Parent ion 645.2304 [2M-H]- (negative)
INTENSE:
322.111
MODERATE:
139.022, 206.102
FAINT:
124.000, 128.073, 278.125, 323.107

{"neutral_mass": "323.1191", "formula": "C16H21NO4S", "rdbe": "7", "smiles": "CSc1ccc(OC(C)C(=O)N2CCCC(C(=O)O)C2)cc1", "instrument": "Bruker timsTOF Pro 2", "collision_energy": "40 eV", "ccs": "241.9"}
